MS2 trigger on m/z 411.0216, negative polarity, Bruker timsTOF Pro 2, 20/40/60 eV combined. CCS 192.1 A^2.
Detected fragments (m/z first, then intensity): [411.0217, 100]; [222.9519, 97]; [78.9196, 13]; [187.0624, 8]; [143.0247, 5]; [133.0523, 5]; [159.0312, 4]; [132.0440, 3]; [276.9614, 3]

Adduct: [M-H]-
Formula: C17H13BrN6O2
Smiles: c12cc(Br)ccc1ncn(CCC(=O)Nc1ccc3[nH]nnc3c1)c2=O
